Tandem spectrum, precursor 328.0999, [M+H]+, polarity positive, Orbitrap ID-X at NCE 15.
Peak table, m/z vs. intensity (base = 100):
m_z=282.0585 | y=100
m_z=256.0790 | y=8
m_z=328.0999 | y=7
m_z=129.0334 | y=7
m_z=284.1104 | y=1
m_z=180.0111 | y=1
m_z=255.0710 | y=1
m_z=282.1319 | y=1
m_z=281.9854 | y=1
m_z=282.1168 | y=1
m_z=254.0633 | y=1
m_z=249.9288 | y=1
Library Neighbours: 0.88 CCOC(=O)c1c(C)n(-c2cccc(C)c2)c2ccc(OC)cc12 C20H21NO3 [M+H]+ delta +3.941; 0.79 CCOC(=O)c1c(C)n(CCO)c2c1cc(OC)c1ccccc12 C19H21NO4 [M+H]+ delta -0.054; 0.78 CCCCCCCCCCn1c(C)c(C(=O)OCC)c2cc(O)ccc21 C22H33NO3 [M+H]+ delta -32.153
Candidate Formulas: C18H17NO3S (-0.9 ppm), C16H11F2N5O (-1.7 ppm), C15H15F2NO5 (+2.4 ppm), C11H20ClFN3O3P (+3.5 ppm), C11H14FN7O2S (+3.8 ppm); 31 CHNOPSFCl formulas within 5 ppm
Formula: C18H17NO3S
Fragments: 282.0585 C16H12NO2S+; 256.0790 C15H14NOS+; 129.0334 C9H5O+
Groups: ester, amide, benzene ring, thiophene, alkyne
Smiles: CCOC(=O)c1c(NC(=O)C#Cc2ccccc2)sc(C)c1C
